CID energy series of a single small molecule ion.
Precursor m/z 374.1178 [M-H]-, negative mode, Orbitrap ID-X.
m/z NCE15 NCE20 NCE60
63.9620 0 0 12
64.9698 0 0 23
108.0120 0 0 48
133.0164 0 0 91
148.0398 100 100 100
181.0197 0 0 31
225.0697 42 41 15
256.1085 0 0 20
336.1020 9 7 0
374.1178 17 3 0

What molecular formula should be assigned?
C18H21N3O4S
2D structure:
CCNS(=O)(=O)c1ccc2c(c1)N(C(=O)Cc1ccc(OC)cn1)CC2
